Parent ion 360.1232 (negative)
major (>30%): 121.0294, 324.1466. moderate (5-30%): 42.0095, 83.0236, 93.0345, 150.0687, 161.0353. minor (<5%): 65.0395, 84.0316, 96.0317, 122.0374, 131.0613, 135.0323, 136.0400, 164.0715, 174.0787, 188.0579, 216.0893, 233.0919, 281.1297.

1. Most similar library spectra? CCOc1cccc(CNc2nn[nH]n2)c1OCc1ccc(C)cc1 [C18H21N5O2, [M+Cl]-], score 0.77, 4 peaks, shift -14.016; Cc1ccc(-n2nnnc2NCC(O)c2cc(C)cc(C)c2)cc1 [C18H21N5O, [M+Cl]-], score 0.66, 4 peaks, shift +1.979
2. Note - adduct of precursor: [M+Cl]-
3. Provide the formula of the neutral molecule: C17H19N5O2
4. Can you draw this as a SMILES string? CCOc1cccc(CNc2nn[nH]n2)c1OCc1ccccc1
5. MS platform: Orbitrap ID-X, MSn scans merged into one pseudo-MS2
6. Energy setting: merged NCE 15/20/40/60
